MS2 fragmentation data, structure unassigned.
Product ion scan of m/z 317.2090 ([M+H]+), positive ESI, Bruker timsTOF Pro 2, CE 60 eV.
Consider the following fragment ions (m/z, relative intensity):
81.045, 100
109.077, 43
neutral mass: 316.2012
precursor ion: C16H25N6O+
fragments: 109.077 C6H9N2+, 81.045 C4H5N2+
formula: C16H24N6O
rdbe: 8
groups: amide; tertiary amine; pyrazole
smiles: CCn1cc(CN2CCCN(C(=O)c3ccnn3C)CC2)cn1
